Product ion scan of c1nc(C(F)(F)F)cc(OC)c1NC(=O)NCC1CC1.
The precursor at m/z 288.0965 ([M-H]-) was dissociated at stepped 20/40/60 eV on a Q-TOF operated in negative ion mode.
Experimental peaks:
peak_mz	height
176.020	100
191.043	33
149.010	6
288.096	5
Collision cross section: 174.0
